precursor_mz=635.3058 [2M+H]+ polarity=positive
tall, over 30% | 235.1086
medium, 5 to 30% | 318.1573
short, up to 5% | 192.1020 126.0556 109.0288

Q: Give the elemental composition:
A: C15H19N5O3
Q: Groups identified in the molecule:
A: amide; urea; piperidine; furan; pyrazole
Q: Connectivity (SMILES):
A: Cc1ccc(C(=O)NC2CCN(C(=O)Nc3cn[nH]c3)CC2)o1
Q: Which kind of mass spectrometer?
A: Bruker timsTOF Pro 2
Q: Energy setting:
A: 40 eV
Q: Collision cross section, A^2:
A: 260.2
